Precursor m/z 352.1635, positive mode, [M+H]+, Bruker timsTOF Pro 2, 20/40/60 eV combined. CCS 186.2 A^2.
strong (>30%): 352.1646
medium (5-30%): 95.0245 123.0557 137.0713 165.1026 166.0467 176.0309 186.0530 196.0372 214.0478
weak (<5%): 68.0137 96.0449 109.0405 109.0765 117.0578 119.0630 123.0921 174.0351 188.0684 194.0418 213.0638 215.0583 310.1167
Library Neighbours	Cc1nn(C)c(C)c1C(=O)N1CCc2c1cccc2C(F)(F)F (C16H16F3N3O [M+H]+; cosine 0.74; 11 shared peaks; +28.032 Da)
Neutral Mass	351.1558
Formula	C18H20F3N3O
Fragments	214.0478 C10H7F3NO+; 196.0372 C10H5F3N+; 186.0530 C9H7F3N+; 176.0309 C10H4F2N+; 166.0467 C9H6F2N+; 165.1026 C9H13N2O+; 137.0713 C7H9N2O+; 123.0557 C6H7N2O+
Smiles	CCn1cc(C(=O)N2CCc3c2cccc3C(F)(F)F)c(C(C)C)n1
